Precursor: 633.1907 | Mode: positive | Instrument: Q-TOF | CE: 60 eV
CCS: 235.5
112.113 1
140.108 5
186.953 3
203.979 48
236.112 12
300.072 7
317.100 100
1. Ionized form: [2M+H]+
2. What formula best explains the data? C13H20N2O3S2
3. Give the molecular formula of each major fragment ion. 300.072 C13H18NO3S2+, 203.979 C6H6NO3S2+, 140.108 C8H14NO+
4. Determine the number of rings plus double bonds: 5
5. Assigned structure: Cc1cc(S(N)(=O)=O)sc1C(=O)N1CCCCCCC1
